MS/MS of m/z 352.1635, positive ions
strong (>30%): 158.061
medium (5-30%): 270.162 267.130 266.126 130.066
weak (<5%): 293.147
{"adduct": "[M+Na]+", "neutral_mass": "329.1739", "formula": "C18H23N3O3", "precursor_ion": "C18H23N3NaO3+", "fragments": "270.162 C16H20N3O+; 266.126 C14H17N3NaO+; 158.061 C10H8NO+", "rdbe": "9", "groups": "carboxylic acid, amide, tertiary amine, benzene ring, indole, piperazine", "smiles": "CC(CC(=O)O)N1CCN(C(=O)c2cn(C)c3ccccc23)CC1", "name": "3-[4-(1-methyl-1H-indole-3-carbonyl)piperazin-1-yl]butanoic acid", "instrument": "Bruker timsTOF Pro 2", "collision_energy": "40 eV", "ccs": "178.8"}
